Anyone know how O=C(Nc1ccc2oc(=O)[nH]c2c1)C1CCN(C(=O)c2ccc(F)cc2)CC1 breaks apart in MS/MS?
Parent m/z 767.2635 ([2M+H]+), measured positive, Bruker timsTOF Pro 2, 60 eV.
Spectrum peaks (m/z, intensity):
# TALL
123.0245 / 206.0980 / 234.0927
# MEDIUM
384.1355 / 201.0661
# SHORT
95.0284
CCS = 260.7
